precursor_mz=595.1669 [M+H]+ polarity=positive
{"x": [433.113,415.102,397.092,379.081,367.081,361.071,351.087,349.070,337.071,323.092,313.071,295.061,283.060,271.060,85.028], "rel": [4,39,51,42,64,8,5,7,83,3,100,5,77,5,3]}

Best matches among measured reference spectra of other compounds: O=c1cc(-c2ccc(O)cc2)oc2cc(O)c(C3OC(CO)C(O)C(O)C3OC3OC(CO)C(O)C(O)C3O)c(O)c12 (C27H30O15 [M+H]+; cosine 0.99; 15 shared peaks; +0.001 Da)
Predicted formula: C27H30O15
Can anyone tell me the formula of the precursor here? C27H31O15+
Determine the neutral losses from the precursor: C6H12O6 (a hexose) to 415.102
What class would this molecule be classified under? Flavonoids
NPClassifier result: Shikimates and Phenylpropanoids / Flavonoids
Groups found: phenol, alcohol, glycoside, benzene ring
Give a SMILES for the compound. O=c1cc(-c2ccc(O)cc2)oc2cc(OC3OC(CO)C(O)C(O)C3O)c(C3OC(CO)C(O)C(O)C3O)c(O)c12
Proper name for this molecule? Saponarin
Which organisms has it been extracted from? Plagiomnium cuspidatum, Hordeum vulgare, Bryonia dioica and 1 more
Instrument: Orbitrap ID-X
Energy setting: NCE 30
